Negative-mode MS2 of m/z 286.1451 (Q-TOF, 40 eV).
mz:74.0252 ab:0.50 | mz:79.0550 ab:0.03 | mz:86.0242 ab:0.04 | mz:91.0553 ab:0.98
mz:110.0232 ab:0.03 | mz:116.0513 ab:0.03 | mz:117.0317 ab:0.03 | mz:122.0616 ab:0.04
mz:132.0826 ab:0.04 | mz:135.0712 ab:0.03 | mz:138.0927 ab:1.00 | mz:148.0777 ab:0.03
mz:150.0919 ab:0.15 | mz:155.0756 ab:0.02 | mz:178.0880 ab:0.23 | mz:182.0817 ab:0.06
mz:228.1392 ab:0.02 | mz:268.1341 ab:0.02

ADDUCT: [M-H]-
CANDIDATE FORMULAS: C8H23FN5O3P (+0.4 ppm), C17H21NO3 (+0.8 ppm), C11H23F2NO5 (-7.1 ppm); 16 CHNOPSFCl formulas within 10 ppm
FORMULA: C17H21NO3
SMILES: O=C(O)CN(CCc1ccccc1)C(=O)C1CC=CCC1
